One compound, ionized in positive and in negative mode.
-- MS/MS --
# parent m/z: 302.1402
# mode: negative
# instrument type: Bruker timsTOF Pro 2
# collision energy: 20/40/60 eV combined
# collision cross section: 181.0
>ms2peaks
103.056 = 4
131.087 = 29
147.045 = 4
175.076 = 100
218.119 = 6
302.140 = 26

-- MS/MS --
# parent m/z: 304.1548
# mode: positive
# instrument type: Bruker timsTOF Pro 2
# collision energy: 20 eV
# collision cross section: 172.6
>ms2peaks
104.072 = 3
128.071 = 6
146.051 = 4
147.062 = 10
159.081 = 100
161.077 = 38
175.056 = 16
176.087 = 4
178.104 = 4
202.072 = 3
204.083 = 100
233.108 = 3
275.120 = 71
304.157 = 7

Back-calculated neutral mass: 303.1475 from 302.1402 as [M-H]-; 303.1475 from 304.1548 as [M+H]+.
{"formula": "C17H21NO4", "fragments": "from the [M-H]- precursor, 218.119 C13H16NO2-, 175.076 C11H11O2-, 147.045 C9H7O2-, 131.087 C10H11-, 103.056 C8H7-", "smiles": "O=C(O)CC1CN(C(=O)c2ccc(C3CCC3)cc2)CCO1"}
